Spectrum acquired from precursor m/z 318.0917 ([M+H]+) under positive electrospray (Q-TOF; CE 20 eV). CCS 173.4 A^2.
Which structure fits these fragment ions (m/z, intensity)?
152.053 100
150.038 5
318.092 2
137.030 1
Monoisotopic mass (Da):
317.0834
Identify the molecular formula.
C15H15N3O3S
Major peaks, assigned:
152.053 C8H10NS+, 150.038 C8H8NS+
Substructure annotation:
carboxylic acid; amide; pyridine; thiazole
What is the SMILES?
Cc1csc(C(NC(=O)c2cccc(C(=O)O)n2)C2CC2)n1
What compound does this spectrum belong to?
6-{[cyclopropyl(4-methyl-1,3-thiazol-2-yl)methyl]carbamoyl}pyridine-2-carboxylic acid
